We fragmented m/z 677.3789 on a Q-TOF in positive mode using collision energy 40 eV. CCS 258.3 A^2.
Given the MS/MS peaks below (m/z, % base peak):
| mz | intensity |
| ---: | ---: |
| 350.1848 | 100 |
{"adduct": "[2M+Na]+", "formula": "C19H25N3O2"}
